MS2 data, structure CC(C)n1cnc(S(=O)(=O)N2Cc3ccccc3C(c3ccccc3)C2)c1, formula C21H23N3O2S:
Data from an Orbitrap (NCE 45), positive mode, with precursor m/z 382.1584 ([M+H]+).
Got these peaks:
[91.054=169 "C7H7+" | 115.054=999 "C9H7+" | 130.065=181 "C9H8N+" | 178.078=462 "C14H10+" | 191.048=431 | 193.101=834 "C15H13+" | 199.017=165 | 208.112=268 "C15H14N+"]
